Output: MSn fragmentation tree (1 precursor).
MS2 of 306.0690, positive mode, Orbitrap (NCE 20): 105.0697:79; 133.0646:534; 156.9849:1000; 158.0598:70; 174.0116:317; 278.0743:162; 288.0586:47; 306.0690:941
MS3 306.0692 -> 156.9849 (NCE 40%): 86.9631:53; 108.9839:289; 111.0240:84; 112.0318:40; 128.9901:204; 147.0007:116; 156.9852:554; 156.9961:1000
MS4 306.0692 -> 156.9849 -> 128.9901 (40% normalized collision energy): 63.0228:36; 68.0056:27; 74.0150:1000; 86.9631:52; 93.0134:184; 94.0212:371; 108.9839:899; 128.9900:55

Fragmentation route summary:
C16H14ClFNO2+ -(C9H11NO)-> C7H3ClFO+ -(CO)-> C6H3ClF+
Adduct	[M+H-H2O]+
Formula	C16H15ClFNO3
Smiles	O=C(NCC1(O)CCCc2occc21)c1c(F)cccc1Cl
